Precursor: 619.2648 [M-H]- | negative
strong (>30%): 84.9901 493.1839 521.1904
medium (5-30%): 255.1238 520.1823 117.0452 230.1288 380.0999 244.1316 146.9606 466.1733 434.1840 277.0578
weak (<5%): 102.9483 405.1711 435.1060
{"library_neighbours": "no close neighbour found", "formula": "C33H35F3N6O3", "class": "Organoheterocyclic compounds / Benzimidazoles", "smiles": "CC(C)CCNC(=O)c1ccc2c(c1)nc(Nc1n[nH]c3ccc(-c4ccccc4OC(F)(F)F)cc13)n2C1CCC(O)CC1", "name": "IRAK inhibitor 4", "instrument": "Orbitrap ID-X", "collision_energy": "60% (normalized)"}
